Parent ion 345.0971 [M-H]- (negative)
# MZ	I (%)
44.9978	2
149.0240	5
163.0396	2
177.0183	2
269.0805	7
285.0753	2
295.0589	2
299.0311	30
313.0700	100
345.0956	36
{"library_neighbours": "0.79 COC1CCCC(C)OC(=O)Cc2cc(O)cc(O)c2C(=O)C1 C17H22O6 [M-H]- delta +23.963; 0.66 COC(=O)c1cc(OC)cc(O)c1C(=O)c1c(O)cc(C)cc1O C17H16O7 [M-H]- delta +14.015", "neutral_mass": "346.1053", "candidate_formulas": "C13H18F4O6 (+1.2 ppm), C18H18O7 (-2.5 ppm), C14H23ClN4S2 (-2.6 ppm), C16H18ClF3N2O (-4.6 ppm), C11H24ClN2O6P (-4.8 ppm); 46 CHNOPSFCl formulas within 5 ppm", "formula": "C18H18O7", "fragments": "313.0700 C17H13O6-, 269.0805 C16H13O4-, 149.0240 C8H5O3-", "smiles": "COCc1c(O)cc(C)cc1Oc1c(C)c2c(c(O)c1O)C(=O)OC2", "instrument": "Orbitrap ID-X", "collision_energy": "NCE 20"}
